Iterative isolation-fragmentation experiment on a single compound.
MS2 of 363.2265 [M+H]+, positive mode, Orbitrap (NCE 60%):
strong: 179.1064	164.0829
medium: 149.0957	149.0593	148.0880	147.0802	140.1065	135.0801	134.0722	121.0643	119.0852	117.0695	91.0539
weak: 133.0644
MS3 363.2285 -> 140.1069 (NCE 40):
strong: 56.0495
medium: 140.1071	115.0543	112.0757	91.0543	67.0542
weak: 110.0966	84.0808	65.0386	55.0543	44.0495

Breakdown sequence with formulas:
C20H31N2O4+ -(C12H17NO3)-> C8H14NO+
Q: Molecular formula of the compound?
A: C20H30N2O4
Q: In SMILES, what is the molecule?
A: COc1cc(C)c(C(C)NC(=O)CN2CCOC3(CCC3)C2)cc1OC
